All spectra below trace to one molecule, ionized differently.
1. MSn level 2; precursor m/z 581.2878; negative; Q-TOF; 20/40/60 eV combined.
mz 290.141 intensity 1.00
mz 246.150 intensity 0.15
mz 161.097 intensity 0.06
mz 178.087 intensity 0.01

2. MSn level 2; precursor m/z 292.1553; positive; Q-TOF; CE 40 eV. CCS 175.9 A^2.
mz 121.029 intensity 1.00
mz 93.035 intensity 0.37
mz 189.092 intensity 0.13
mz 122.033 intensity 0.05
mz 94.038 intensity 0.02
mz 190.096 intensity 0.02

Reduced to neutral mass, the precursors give 291.1475 from 581.2878 as [2M-H]-; 291.1480 from 292.1553 as [M+H]+.
Formula	C16H21NO4
Fragments	from the [M+H]+ precursor, 189.092 C12H13O2+; 121.029 C7H5O2+; 93.035 C6H5O+
Smiles	CCC(NC(=O)c1cccc(OC2CCCC2)c1)C(=O)O
